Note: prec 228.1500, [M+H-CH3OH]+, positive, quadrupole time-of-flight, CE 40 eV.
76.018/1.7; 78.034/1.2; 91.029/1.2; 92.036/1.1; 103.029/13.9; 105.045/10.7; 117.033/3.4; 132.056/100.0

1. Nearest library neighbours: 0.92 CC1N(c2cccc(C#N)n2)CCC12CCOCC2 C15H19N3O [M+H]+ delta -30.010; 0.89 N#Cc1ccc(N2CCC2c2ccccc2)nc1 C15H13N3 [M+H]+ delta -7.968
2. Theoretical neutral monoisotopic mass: 259.1685
3. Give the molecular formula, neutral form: C15H21N3O
4. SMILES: COCCC1(CNc2ccc(C#N)nc2)CCCC1
